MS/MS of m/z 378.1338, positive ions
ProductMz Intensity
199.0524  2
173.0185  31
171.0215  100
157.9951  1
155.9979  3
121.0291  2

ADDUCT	[M+H]+
FORMULA	C17H20ClN5O3
FRAGMENTS	171.0215 C8H8ClO2+
SMILES	COc1cc(CNc2cc(COC)nc3ncnn23)cc(Cl)c1OCC
INSTRUMENT	Bruker timsTOF Pro 2
COLLISION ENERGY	40 eV
CCS	192.6
